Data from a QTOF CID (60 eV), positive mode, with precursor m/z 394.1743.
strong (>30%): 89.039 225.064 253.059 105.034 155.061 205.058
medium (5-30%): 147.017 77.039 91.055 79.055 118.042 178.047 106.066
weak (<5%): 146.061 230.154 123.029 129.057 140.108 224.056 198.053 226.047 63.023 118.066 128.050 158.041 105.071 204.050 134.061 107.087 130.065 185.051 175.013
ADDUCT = [M+H]+
NEUTRAL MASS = 393.1664
PRECURSOR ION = C20H23F3N3O2+
FRAGMENTS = 253.059 C12H8F3N2O+; 225.064 C11H8F3N2+; 205.058 C11H7F2N2+; 147.017 C5H2F3N2+; 89.039 C7H5+
DIAGNOSTIC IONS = 91.055 = benzyl/tropylium; 77.039 = phenyl
FORMULA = C20H22F3N3O2
RDBE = 10
GROUPS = amide; alcohol; benzene ring; pyrrolidine; pyrazole; trifluoromethyl
SMILES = C1CC2(CO)CCCC2N1C(=O)c1ccc(Cn2ccc(C(F)(F)F)n2)cc1
